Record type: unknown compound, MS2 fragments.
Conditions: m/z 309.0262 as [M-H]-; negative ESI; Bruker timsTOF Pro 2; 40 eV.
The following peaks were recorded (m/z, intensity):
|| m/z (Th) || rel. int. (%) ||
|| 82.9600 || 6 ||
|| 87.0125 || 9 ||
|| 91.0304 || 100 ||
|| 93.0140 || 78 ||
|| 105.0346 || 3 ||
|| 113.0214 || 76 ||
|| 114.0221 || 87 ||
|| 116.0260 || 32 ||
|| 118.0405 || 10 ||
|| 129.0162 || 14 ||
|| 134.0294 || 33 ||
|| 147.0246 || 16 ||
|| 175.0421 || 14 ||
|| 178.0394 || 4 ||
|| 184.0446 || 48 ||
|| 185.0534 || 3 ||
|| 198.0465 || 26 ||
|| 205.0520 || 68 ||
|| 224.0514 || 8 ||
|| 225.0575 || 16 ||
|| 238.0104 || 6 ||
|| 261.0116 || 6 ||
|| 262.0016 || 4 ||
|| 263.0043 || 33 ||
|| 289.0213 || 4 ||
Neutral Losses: FH (hydrogen fluoride) to 289.0213
Formula: C12H8F2N4O2S
Rdbe: 10
Groups: aniline nitrogen, sulfonamide, benzene ring, pyridine, aryl fluoride
Smiles: n1c(NS(=O)(=O)c2c(F)cccc2F)nn2ccccc12
